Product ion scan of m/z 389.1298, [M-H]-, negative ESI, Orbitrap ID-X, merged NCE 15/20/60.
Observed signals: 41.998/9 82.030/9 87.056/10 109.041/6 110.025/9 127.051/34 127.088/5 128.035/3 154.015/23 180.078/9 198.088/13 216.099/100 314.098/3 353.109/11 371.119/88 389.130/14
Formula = C14H22N4O9
Smiles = CC(N)C(=O)NC(CCC(=O)O)C(=O)NC(CC(=O)O)C(=O)NCC(=O)O
Name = Epitalon
